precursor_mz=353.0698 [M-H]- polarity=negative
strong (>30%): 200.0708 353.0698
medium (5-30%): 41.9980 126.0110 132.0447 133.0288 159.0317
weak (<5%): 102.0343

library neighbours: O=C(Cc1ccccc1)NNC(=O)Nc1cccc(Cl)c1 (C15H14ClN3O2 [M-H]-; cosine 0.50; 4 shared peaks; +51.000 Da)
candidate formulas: C19H15ClN2O3 (-0.1 ppm), C10H21Cl2FN2O6 (+2.8 ppm), C11H21F3O5S2 (-3.3 ppm), C17H14N4O3S (-4.5 ppm); 61 CHNOPSFCl formulas within 5 ppm
formula: C19H15ClN2O3
fragments: 200.0708 C12H10NO2-; 126.0110 C6H5ClN-; 102.0343 C7H4N-; 41.9980 CNO-
diagnostic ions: 41.9980 = cyanate
smiles: O=C(Nc1cccc(Cl)c1)c1oc2ccccc2c1NC(=O)C1CC1
instrument: Orbitrap ID-X
collision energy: NCE 20/45/60 merged
